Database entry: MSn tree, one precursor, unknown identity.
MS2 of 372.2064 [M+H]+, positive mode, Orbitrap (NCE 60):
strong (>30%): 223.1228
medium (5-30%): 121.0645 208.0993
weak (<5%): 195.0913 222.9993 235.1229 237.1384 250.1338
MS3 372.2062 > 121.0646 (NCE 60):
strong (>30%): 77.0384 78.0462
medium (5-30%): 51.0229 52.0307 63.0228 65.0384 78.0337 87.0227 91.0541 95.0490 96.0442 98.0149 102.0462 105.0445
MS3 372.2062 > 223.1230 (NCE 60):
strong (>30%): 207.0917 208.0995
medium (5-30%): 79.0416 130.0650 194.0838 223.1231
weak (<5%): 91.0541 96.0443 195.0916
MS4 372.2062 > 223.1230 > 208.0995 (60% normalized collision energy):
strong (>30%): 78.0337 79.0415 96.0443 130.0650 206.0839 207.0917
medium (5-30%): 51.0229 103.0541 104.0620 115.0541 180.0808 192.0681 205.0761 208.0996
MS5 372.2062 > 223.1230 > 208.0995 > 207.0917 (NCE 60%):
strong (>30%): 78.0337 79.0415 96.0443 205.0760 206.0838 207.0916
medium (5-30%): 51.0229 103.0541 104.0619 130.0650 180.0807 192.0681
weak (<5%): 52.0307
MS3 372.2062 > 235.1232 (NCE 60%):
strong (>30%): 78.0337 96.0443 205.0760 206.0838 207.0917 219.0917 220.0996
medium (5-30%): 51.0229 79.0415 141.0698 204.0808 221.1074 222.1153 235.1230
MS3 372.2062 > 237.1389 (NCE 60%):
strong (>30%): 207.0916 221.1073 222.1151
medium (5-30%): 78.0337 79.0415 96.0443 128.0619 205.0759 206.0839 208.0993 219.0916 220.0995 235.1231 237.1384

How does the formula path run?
C24H26N3O+ -(C16H17N3)-> C8H9O+
C24H26N3O+ -(C9H11NO)-> C15H15N2+ -(CH3)-> C14H12N2+ -(H)-> C14H11N2+
C24H26N3O+ -(C8H11NO)-> C16H15N2+
C24H26N3O+ -(C8H9NO)-> C16H17N2+
Question: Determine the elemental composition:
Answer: C24H25N3O
Question: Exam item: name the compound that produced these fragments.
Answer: {[2-(4-ETHYLPHENYL)IMIDAZO[1,2-A]PYRIDIN-3-YL]METHYL}[(4-METHOXYPHENYL)METHYL]AMINE
Question: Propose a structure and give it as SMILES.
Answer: CCc1ccc(-c2nc3ccccn3c2CNCc2ccc(OC)cc2)cc1
